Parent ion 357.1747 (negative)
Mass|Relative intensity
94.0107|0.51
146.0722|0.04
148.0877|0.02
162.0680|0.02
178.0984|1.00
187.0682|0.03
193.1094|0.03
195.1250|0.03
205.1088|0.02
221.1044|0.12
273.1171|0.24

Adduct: [M-H]-
Candidate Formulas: C16H24F2N4O3 (+0.9 ppm), C14H29F2N2O4P (-3.7 ppm), C16H33ClFO3P (-5.6 ppm); 58 CHNOPSFCl formulas within 10 ppm
Formula: C16H24F2N4O3
Precursor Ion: C16H23F2N4O3-
Groups: amide; alcohol; methoxy; piperidine
Smiles: C(=O)(N1CCCCC1c1nc(COC)n[nH]1)C(F)(F)C1(O)CCCC1
Instrument: Bruker timsTOF Pro 2
Collision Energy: 40 eV
Ccs: 179.5
